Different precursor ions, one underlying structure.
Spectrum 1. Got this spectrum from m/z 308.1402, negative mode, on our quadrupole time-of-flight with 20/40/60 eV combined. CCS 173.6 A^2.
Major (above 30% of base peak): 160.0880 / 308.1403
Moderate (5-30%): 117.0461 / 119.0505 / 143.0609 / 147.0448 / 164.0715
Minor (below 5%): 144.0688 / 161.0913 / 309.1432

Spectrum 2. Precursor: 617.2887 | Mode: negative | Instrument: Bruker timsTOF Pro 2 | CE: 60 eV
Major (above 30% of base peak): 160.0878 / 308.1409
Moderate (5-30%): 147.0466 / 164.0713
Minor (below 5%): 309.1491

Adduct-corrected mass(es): 309.1475 from 308.1402 as [M-H]-, 309.1480 from 617.2887 as [2M-H]-.
1. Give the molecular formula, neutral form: C18H19N3O2
2. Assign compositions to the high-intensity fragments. from the [M-H]- precursor, 164.0715 C9H10NO2-, 160.0880 C9H10N3-, 147.0448 C9H7O2-, 143.0609 C9H7N2-, 117.0461 C7H5N2-
3. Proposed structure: CC(NC(=O)CCc1ccccc1O)c1nc2ccccc2[nH]1
